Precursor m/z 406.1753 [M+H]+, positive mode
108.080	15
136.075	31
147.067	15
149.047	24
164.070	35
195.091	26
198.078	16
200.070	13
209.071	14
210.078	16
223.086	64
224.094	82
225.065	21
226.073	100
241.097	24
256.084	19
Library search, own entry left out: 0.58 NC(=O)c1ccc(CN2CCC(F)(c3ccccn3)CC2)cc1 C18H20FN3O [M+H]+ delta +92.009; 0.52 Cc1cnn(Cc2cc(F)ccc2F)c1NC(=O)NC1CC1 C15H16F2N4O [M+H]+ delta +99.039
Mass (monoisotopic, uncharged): 405.1689
Suggest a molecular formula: C23H23N3O4
What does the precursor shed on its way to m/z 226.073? C10H14NO2
Unsaturation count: 14
SMILES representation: COc1ccc(C)cc1NC(=O)c1ccc(C(=O)Nc2cc(C)ccc2OC)nc1
Which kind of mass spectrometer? Orbitrap ID-X
CE: NCE 60
